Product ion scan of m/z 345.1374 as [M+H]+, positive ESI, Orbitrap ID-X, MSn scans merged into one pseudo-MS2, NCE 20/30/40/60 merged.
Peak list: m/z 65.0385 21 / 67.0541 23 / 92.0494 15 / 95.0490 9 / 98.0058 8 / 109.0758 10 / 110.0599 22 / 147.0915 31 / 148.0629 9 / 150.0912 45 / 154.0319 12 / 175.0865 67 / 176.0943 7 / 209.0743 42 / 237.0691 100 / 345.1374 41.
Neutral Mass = 344.1307
Fragments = 237.0691 C11H13N2O2S+; 209.0743 C10H13N2OS+; 175.0865 C10H11N2O+; 147.0915 C9H11N2+; 92.0494 C6H6N+
Formula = C17H20N4O2S
Smiles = c1ccnc(NC(=O)CC2CSc3nc(C(C)C)cc(=O)n32)c1C
